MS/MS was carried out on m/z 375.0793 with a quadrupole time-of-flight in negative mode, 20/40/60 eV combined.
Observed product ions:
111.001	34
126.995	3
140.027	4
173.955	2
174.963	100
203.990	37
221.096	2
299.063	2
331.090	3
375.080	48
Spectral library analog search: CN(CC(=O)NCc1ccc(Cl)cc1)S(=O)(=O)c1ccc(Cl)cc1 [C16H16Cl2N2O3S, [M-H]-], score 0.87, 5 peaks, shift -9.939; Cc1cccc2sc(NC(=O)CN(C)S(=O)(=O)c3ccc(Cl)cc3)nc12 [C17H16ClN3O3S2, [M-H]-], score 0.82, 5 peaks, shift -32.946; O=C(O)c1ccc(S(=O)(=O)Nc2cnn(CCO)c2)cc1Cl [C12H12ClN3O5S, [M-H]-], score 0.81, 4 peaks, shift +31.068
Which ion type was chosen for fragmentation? [M-H]-
Best-fit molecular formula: C15H21ClN2O5S
Mass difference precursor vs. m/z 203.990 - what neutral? C8H13NO3
Candidate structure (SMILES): COC1CC(CN(C)S(=O)(=O)c2ccc(C(=O)O)cc2Cl)N(C)C1
